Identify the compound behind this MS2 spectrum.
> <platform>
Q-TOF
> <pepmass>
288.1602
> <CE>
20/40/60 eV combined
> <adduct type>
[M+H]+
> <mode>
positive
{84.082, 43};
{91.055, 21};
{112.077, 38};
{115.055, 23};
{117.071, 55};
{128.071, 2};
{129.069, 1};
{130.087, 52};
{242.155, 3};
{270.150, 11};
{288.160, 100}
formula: C17H21NO3
smiles: O=C(O)C1CCCN(C(=O)CCC=Cc2ccccc2)C1
